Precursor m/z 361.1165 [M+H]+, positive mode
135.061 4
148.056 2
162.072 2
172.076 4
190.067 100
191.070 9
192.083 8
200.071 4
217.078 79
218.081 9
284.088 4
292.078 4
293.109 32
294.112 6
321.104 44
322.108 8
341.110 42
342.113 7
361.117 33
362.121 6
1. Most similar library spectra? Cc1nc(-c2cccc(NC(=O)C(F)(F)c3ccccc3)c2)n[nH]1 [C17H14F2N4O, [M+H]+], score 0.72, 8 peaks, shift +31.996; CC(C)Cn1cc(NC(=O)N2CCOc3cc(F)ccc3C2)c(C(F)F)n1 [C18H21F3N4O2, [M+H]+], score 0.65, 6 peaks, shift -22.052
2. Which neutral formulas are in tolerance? C19H15F3N2O2 (+1.8 ppm), C15H30Cl2OS2 (-6.4 ppm), C15H22Cl2N4O2 (-7.7 ppm), C18H21N2O2PS (+8.6 ppm); 113 CHNOPSFCl formulas within 10 ppm
3. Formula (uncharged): C19H15F3N2O2
4. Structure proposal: O=C(NCCc1coc(-c2ccc(F)cc2)n1)C(F)(F)c1ccccc1
5. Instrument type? Bruker timsTOF Pro 2
6. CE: 20 eV
7. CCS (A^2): 178.2
